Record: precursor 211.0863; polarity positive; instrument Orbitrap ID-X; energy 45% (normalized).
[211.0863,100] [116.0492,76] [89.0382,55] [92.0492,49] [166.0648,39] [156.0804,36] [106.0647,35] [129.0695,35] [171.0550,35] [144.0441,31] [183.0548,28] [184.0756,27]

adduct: [M+H-H2O]+
formula: C13H12N2O2
smiles: O=C(O)c1ccccc1-n1ccc(C2CC2)n1
